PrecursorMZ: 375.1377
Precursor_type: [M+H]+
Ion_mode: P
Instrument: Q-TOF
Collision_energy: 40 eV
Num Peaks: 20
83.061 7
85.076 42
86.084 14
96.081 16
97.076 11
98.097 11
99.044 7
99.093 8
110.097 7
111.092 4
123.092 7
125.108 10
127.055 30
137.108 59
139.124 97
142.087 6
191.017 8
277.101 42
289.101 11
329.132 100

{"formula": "C19H22N2O4S", "smiles": "O=C(O)C(C1CC1)N1CCN(S(=O)(=O)c2ccc3ccccc3c2)CC1"}
